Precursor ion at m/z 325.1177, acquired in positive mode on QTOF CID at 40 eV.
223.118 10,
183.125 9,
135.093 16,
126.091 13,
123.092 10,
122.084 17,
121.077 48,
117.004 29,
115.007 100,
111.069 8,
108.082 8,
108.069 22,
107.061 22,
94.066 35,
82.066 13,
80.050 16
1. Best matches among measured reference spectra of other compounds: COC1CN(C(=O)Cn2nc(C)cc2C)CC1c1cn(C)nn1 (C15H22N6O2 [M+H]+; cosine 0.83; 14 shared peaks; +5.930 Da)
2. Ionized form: [M+H]+
3. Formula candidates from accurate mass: C10H20N4O6S (+0.2 ppm), C13H17ClN6O2 (+0.8 ppm), C11H21N2O7P (+5.5 ppm), C11H16ClF3N6 (+8.4 ppm); 62 CHNOPSFCl formulas within 10 ppm
4. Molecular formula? C13H17ClN6O2
5. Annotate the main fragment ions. 126.091 C7H12NO+; 122.084 C7H10N2+; 121.077 C7H9N2+; 115.007 C4H4ClN2+; 108.069 C6H8N2+; 94.066 C6H8N+; 82.066 C5H8N+; 80.050 C5H6N+
6. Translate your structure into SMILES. C(=O)(Cn1cc(Cl)cn1)N1CC(OC)C(c2cn(C)nn2)C1
